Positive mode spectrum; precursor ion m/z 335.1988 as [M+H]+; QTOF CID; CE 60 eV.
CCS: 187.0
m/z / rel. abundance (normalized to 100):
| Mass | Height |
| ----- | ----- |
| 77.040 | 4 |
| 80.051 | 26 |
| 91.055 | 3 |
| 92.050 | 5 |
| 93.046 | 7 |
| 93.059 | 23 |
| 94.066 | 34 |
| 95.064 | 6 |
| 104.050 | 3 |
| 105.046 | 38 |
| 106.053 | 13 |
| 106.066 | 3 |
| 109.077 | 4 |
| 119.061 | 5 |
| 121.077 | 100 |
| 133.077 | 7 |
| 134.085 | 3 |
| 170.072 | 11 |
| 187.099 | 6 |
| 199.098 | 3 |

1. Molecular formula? C19H22N6
2. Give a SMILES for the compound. Cc1cc(NCc2c(C3CCC3)cnn2C)nc(-c2ccccn2)n1
